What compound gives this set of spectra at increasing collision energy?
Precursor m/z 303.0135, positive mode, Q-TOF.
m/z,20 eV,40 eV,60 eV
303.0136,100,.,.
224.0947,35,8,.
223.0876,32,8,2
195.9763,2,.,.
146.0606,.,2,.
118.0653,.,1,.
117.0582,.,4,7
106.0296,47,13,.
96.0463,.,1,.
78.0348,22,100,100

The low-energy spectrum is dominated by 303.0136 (C14H12BrN2O+), the high-energy spectrum by 78.0348 (C5H4N+).
ADDUCT	[M+H]+
FRAGMENTS	224.0947 C14H12N2O+, 223.0876 C14H11N2O+, 106.0296 C6H4NO+, 78.0348 C5H4N+
FORMULA	C14H11BrN2O
SMILES	O=C(c1ccccn1)N1CCc2ccc(Br)cc21
NAME	6-bromo-1-(pyridine-2-carbonyl)-2,3-dihydro-1H-indole
